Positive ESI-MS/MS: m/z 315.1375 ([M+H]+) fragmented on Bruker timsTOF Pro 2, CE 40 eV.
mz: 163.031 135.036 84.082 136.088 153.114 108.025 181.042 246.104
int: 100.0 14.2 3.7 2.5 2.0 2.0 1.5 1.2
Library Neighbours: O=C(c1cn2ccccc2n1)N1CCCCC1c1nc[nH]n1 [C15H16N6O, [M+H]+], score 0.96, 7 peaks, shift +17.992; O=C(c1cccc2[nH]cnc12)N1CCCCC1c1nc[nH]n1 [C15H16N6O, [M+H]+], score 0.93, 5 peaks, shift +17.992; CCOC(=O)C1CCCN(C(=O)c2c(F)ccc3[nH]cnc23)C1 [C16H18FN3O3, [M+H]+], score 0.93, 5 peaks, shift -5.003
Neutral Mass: 314.1291
Formula: C15H15FN6O
Precursor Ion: C15H16FN6O+
Diagnostic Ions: 84.082 = tetrahydropyridinium (piperidine type)
Groups: amide; benzene ring; piperidine; imidazole; aryl fluoride
Smiles: O=C(c1cc(F)cc2[nH]cnc12)N1CCCCC1c1nc[nH]n1
Name: 6-fluoro-4-[2-(1H-1,2,4-triazol-3-yl)piperidine-1-carbonyl]-1H-1,3-benzodiazole
